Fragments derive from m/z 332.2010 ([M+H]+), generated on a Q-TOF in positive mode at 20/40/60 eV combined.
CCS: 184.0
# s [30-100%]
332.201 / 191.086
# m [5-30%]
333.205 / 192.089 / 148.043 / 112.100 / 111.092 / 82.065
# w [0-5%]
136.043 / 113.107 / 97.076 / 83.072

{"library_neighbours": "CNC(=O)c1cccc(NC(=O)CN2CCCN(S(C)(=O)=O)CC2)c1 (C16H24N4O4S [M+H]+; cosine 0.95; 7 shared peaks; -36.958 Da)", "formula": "C15H29N3O3S", "precursor_ion": "C15H30N3O3S+", "fragments": "148.043 C5H10NO2S+, 112.100 C6H12N2+, 111.092 C6H11N2+", "smiles": "CC1CCCCC1NC(=O)CN1CCCN(S(C)(=O)=O)CC1"}
